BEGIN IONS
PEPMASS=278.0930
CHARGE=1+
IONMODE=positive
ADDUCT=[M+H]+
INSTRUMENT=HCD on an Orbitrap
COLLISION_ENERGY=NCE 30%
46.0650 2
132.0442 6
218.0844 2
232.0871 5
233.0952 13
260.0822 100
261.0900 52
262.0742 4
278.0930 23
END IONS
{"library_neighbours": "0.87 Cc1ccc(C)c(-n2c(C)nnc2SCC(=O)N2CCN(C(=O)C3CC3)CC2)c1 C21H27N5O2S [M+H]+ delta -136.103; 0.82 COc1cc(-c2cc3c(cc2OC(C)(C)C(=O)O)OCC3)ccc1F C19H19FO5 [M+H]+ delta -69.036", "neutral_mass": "277.0851", "formula": "C16H11N3O2", "class": "Organoheterocyclic compounds > Indoles and derivatives > Hydroxyindoles", "groups": "benzene ring, indole", "smiles": "O=Nc1c(-c2c(O)[nH]c3ccccc23)[nH]c2ccccc12", "name": "INDIRUBIN-3'-MONOXIME"}
